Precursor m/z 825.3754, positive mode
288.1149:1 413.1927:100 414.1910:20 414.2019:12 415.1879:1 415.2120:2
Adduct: [2M+H]+
Formula: C18H23F3N6O2
Instrument: Bruker timsTOF Pro 2
Collision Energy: 20 eV
Ccs: 268.7
